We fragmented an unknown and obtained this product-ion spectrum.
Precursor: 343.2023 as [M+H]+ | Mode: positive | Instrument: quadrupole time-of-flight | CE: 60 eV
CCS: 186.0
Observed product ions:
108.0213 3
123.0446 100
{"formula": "C20H26N2O3", "smiles": "CCc1ccc(C(=O)N(C)CC2OCCN(C)C2c2ccccc2)o1"}
